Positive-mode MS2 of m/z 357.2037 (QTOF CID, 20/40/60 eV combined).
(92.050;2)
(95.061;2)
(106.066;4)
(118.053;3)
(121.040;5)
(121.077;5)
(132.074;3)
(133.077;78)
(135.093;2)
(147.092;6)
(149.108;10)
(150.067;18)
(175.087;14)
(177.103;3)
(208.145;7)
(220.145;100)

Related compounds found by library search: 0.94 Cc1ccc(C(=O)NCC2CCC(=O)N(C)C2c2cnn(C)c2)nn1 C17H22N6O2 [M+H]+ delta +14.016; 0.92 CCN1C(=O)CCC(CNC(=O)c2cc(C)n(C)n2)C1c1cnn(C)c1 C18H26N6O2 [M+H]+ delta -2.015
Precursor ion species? [M+H]+
Which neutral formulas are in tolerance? C15H33FN2O2S2 (-0.9 ppm), C18H24N6O2 (+1.0 ppm), C11H29FN8S2 (+6.6 ppm), C14H30ClFN4O3 (-7.4 ppm), C13H22F2N10 (-9.2 ppm); 49 CHNOPSFCl formulas within 10 ppm
Neutral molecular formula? C18H24N6O2
Does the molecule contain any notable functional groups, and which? amide; lactam; pyrazole
Proposed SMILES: CCN1C(=O)CCC(CNC(=O)c2ccc(C)nn2)C1c1cnn(C)c1
